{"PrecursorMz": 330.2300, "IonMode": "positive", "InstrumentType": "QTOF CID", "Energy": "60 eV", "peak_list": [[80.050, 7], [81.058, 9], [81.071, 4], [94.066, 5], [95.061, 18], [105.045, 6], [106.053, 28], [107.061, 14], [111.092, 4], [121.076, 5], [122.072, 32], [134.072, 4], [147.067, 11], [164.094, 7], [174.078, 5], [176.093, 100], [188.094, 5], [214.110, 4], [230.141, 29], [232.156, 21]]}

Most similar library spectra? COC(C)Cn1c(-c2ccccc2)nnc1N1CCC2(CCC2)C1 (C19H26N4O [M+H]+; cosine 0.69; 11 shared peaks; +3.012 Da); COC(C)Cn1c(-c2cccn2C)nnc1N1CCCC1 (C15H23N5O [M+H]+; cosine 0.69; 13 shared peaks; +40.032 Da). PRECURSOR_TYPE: [M+H]+. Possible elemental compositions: C17H32ClN3O (-2.0 ppm), C10H29ClFN9 (+2.7 ppm), C18H27N5O (+3.5 ppm), C15H31N5OS (-6.7 ppm); 10 CHNOPSFCl formulas within 10 ppm. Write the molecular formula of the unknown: C18H27N5O. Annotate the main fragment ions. 232.156 C12H18N5+, 230.141 C12H16N5+, 176.093 C8H10N5+, 147.067 C7H7N4+, 81.058 C5H7N+. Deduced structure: CC1CCN(c2nnc(-c3cccn3C)n2CC2(C)CCCO2)C1.
